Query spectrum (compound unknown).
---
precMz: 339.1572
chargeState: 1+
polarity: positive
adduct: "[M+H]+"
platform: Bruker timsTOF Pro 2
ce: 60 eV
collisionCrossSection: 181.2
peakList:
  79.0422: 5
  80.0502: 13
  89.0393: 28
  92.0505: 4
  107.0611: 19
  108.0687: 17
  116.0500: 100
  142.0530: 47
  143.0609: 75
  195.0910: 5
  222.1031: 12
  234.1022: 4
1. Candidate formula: C17H18N6O2
2. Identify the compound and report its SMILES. COC1CN(C(=O)c2cc(-n3cccc3)ccn2)CC1c1c[nH]nn1
